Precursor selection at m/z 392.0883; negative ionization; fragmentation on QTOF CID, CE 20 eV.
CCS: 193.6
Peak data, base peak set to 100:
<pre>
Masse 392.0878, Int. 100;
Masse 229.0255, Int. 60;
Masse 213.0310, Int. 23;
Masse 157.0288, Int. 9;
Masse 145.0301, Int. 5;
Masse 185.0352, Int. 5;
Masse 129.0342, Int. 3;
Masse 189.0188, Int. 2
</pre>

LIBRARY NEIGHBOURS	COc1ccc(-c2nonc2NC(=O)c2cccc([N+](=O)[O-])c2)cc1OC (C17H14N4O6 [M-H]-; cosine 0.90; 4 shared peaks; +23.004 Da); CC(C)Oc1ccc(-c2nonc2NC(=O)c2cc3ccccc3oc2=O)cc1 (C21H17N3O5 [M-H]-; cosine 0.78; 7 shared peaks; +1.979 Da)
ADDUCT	[M-H]-
CANDIDATE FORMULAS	C20H15N3O6 (-1.3 ppm), C13H29ClNO4PS2 (-2.1 ppm), C19H18F2NO4P (+3.6 ppm), C16H25ClNO4PS (+6.4 ppm), C13H23F3NO5PS (-7.9 ppm); 166 CHNOPSFCl formulas within 10 ppm
FORMULA	C20H15N3O6
PRECURSOR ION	C20H14N3O6-
FRAGMENTS	229.0255 C11H5N2O4-, 185.0352 C10H5N2O2-, 157.0288 C10H5O2-, 145.0301 C9H5O2-, 129.0342 C9H5O-
SMILES	COc1ccc(-c2nonc2NC(=O)c2cc3ccccc3oc2=O)cc1OC
